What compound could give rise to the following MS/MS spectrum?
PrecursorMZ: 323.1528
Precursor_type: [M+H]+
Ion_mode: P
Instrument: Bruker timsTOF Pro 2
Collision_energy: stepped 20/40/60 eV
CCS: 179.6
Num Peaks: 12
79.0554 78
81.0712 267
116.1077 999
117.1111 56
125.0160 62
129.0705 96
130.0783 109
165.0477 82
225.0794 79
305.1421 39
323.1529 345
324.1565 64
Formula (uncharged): C17H23ClN2O2. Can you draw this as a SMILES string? O=C(NC1CCC(CO)C1)NC1CC(c2cccc(Cl)c2)C1.
